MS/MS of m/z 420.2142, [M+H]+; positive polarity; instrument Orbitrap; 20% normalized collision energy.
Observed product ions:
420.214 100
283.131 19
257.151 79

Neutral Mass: 419.2070
Candidate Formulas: C22H25N7O2 (-0.1 ppm), C14H26F5N7O2 (+0.3 ppm), C21H38ClNOS2 (-3.4 ppm), C16H35FNO8P (-3.6 ppm); 56 CHNOPSFCl formulas within 5 ppm
Formula: C22H25N7O2
Fragments: 283.131 C14H15N6O+; 257.151 C13H17N6+
Groups: methoxy, urea, benzene ring, pyridine, piperazine
Smiles: COc1ccc(C)cc1NC(=O)N1CCN(c2ccc(Nc3ccccn3)nn2)CC1
